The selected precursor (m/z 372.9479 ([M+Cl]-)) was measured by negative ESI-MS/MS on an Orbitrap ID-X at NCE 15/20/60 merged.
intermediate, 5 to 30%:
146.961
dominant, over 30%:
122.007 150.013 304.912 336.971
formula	C13H8Cl2N4OS
smiles	O=C(Nc1ccc(Cl)c(Cl)c1)Nc1ccc2nnsc2c1
name	BTdCPU
